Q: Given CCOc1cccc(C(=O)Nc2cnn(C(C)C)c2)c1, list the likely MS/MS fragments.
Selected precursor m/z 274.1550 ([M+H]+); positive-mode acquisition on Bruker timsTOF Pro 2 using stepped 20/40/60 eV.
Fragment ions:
77.0400 7 C6H5+
91.0554 5 C7H7+
93.0346 6 C6H5O+
95.0501 3 C6H7O+
110.0358 3 C4H4N3O+
121.0295 10 C7H5O2+
121.0656 17 C8H9O+
132.0451 3 C8H6NO+
149.0608 50 C9H9O2+
204.0777 2 C10H10N3O2+
232.1090 100 C12H14N3O2+
274.1556 36 C15H20N3O2+
CCS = 175.1
